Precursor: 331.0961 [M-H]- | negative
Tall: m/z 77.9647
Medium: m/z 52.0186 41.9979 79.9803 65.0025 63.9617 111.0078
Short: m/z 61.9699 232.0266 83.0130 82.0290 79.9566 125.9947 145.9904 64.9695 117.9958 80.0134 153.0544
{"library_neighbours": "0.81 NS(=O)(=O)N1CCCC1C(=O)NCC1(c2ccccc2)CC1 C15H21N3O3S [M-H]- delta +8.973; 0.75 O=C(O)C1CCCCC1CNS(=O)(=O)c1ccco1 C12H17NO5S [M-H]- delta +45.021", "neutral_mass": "332.1042", "formula": "C13H20N2O6S", "smiles": "CCCCNC(=O)NS(=O)(=O)c1ccc(C(=O)OC(C)C)o1", "instrument": "Orbitrap ID-X", "collision_energy": "60% (normalized)"}
